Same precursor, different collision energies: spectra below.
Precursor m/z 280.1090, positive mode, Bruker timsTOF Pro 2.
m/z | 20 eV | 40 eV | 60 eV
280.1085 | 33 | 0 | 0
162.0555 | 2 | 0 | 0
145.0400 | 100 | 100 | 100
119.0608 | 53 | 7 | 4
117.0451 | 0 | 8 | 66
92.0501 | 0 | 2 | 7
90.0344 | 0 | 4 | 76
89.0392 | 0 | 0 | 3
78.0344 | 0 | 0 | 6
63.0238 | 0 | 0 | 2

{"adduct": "[M+H]+", "fragments": "145.0400 C8H5N2O+, 119.0608 C7H7N2+, 117.0451 C7H5N2+, 90.0344 C6H4N+", "formula": "C16H13N3O2", "smiles": "c1ccc2c(C(=O)Nc3cccc4c3CCO4)cnn2c1"}
